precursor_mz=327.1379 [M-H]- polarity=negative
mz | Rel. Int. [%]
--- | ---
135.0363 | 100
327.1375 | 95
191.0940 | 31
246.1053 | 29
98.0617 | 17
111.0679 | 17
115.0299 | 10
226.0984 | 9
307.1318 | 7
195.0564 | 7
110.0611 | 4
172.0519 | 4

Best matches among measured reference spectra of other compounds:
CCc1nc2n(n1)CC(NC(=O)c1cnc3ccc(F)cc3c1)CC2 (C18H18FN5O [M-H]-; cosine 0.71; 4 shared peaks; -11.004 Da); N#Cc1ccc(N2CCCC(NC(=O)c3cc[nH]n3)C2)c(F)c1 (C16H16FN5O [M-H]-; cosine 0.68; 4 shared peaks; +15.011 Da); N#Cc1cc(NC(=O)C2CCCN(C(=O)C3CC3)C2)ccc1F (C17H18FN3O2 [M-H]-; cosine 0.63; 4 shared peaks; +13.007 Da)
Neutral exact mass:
328.1448
Molecular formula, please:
C16H17FN6O
Any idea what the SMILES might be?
C(c1nnc[nH]1)N(C)C(=O)C1CCN(c2ccc(C#N)cc2F)C1
MS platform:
Bruker timsTOF Pro 2
CE:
stepped 20/40/60 eV
CCS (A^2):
177.7
